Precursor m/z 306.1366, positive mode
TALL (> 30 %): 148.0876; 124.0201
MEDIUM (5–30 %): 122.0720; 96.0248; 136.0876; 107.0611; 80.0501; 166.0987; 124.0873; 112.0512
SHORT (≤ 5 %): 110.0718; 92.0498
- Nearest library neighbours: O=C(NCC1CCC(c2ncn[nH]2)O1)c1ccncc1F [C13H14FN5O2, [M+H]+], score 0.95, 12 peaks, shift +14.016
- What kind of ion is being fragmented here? [M+H]+
- Elemental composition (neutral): C14H16FN5O2
- Structural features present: amide; pyridine; aryl fluoride
- Canonical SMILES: Cc1n[nH]c(C2CCC(CNC(=O)c3ccncc3F)O2)n1
- MS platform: Bruker timsTOF Pro 2
- Which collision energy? 40 eV
- Collision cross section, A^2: 169.5
